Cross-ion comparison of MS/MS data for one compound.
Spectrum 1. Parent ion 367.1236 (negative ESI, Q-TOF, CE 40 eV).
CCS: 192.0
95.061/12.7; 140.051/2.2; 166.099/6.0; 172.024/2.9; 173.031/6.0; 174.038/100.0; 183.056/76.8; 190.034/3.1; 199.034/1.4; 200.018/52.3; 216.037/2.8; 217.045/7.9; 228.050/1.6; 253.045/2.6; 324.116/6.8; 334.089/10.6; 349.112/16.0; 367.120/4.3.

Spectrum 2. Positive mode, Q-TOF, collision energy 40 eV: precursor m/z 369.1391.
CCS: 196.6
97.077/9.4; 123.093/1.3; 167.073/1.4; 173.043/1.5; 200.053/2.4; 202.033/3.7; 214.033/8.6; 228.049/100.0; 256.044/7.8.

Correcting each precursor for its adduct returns 368.1309 from 367.1236 as [M-H]-; 368.1318 from 369.1391 as [M+H]+.
FORMULA: C19H20N4O2S
FRAGMENTS: from the [M+H]+ precursor, 256.044 C14H10NO2S+, 228.049 C13H10NOS+, 214.033 C12H8NOS+, 202.033 C11H8NOS+, 97.077 C5H9N2+
SMILES: Cc1ncn(C(C)C(=O)Nc2sc(-c3ccccc3)cc2C(N)=O)c1C
